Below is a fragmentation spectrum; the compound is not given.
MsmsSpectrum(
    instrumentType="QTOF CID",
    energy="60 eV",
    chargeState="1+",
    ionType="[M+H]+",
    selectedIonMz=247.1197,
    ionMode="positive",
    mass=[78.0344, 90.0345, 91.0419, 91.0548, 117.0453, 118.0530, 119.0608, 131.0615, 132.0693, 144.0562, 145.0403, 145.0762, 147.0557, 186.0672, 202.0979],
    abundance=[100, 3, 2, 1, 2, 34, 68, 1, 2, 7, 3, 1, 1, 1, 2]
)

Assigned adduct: [M+H]+. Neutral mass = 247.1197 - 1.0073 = 246.1124 Da.
The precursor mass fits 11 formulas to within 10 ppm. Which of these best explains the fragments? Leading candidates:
C9H15FN4O3 -1.6 ppm, 47%
C12H14N4O2 +3.0 ppm, 99%
C7H15ClN8 +6.5 ppm, 47%
m/z 202.0979: C11H12N3O+ (C12H14N4O2); unassigned (C7H15ClN8).
With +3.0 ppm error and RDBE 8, C12H14N4O2 fits the fragments better than the alternatives.
Annotated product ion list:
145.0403 C8H5N2O+, loss of C4H10N2O
144.0562 C8H6N3+, loss of C4H9NO2
119.0608 C7H7N2+, loss of C5H8N2O2
118.0530 C7H6N2+, loss of C5H9N2O2
78.0344 C5H4N+, loss of C7H11N3O2
The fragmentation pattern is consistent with NC(=O)C(CC)NC(=O)c1cnc2ccccn12, formula C12H14N4O2.
